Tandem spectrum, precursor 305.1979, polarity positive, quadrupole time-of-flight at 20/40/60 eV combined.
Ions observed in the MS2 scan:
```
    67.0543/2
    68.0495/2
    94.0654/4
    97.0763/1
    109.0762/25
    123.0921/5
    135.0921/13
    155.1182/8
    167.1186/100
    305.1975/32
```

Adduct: [M+H]+
Formula: C16H24N4O2
Smiles: C1CCCC1(C#N)C(=O)NCc1c(C)nn(CCOC)c1C
